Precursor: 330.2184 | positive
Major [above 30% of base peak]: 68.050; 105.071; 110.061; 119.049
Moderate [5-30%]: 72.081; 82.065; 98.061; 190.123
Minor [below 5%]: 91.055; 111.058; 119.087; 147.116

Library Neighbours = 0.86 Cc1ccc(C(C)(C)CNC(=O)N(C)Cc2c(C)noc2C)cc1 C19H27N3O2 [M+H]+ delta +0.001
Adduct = [M+H]+
Candidate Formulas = C19H27N3O2 (+2.4 ppm), C9H28FN9OS (-3.1 ppm), C16H28F5N (-9.3 ppm); 20 CHNOPSFCl formulas within 10 ppm
Formula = C19H27N3O2
Fragments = 190.123 C12H16NO+, 147.116 C11H15+, 110.061 C6H8NO+, 98.061 C5H8NO+, 91.055 C7H7+, 82.065 C5H8N+, 72.081 C4H10N+, 68.050 C4H6N+
Groups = urea; benzene ring
Smiles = Cc1ccccc1C(C)(C)CNC(=O)N(C)Cc1c(C)noc1C
Instrument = Bruker timsTOF Pro 2
Collision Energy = 40 eV
Ccs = 175.0
